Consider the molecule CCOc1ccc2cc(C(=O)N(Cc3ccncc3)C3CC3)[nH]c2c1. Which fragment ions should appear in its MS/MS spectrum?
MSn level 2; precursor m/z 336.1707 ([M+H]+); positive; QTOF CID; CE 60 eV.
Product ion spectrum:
80.051 146
92.051 273
93.058 603
105.035 736
106.066 127
119.061 999
120.082 97
132.046 488
147.092 79
160.040 320
160.076 76
188.071 78
CCS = 194.9
